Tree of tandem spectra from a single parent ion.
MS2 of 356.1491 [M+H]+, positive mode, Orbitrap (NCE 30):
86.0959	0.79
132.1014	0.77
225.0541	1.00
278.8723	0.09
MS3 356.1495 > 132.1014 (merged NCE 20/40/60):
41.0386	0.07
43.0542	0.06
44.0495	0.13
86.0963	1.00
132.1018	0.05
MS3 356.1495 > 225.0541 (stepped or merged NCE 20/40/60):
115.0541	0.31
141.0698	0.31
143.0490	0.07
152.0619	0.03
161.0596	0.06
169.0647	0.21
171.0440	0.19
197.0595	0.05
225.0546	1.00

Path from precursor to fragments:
C20H22NO5+ -(C14H8O3)-> C6H14NO2+
C20H22NO5+ -(C6H13NO2)-> C14H9O3+
From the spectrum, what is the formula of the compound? C20H21NO5
SMILES: CC(C)CC(NCc1c(O)ccc2c1oc(=O)c1ccccc12)C(=O)O
Compound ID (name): N-[(3-HYDROXY-6-OXO-6H-BENZO[C]CHROMEN-4-YL)METHYL]-L-LEUCINE
